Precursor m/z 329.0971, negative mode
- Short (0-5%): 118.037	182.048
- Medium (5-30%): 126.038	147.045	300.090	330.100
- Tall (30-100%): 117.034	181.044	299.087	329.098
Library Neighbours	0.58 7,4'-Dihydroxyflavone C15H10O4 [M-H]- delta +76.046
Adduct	[M-H]-
Formula	C17H18N2O3S
Precursor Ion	C17H17N2O3S-
Fragments	299.087 C16H15N2O2S-, 181.044 C8H9N2OS-, 117.034 C8H5O-
Smiles	CC(C)c1csc(CNC(=O)c2oc3ccccc3c2CO)n1
Name	3-(hydroxymethyl)-N-{[4-(propan-2-yl)-1,3-thiazol-2-yl]methyl}-1-benzofuran-2-carboxamide
Instrument	Bruker timsTOF Pro 2
Collision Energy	20 eV
Ccs	186.4
